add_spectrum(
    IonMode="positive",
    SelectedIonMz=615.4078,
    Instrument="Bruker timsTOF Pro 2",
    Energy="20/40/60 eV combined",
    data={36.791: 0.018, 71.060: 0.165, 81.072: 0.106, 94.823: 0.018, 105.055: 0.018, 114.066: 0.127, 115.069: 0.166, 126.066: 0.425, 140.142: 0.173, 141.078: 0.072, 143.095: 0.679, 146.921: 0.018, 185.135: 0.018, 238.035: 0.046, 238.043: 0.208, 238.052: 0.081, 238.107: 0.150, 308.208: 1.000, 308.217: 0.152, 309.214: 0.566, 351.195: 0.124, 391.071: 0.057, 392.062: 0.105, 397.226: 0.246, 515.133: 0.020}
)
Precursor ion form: [2M+H]+
Uncharged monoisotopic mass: 307.2008
Assigned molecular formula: C15H25N5O2
Connectivity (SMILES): n1oc(CNC(=O)NC2CC2C2CCCCC2)nc1N(C)C
